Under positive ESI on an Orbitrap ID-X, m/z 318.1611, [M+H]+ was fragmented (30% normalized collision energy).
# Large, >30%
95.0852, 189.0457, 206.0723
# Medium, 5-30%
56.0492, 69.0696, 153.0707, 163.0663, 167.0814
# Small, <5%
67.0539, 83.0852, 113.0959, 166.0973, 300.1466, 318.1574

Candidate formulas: C17H20FN3O2 (-0.4 ppm), C18H24NO2P (-2.0 ppm), C19H24ClNO (-2.6 ppm), C12H20F5N3O (+3.7 ppm); 15 CHNOPSFCl formulas within 5 ppm. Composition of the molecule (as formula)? C17H20FN3O2. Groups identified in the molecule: amide; benzene ring; pyrazole; aryl fluoride. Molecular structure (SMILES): CC1(C)CC(NC(=O)c2cnn(-c3ccccc3F)c2)CCO1.
